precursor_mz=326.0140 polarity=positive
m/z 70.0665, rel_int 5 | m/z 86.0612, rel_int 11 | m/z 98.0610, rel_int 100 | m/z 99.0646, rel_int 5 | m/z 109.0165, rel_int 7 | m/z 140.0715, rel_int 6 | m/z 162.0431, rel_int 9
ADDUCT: [M+H]+
FORMULA: C12H12BrN3O3
DIAGNOSTIC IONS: 70.0665 = pyrrolinium (proline/pyrrolidine immonium)
NAME: 1-{2-[3-(5-bromofuran-2-yl)-1,2,4-oxadiazol-5-yl]ethyl}pyrrolidin-2-one
SMILES: O=C1CCCN1CCc1nc(-c2ccc(Br)o2)no1
INSTRUMENT: Bruker timsTOF Pro 2
COLLISION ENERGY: 40 eV
CCS: 162.8
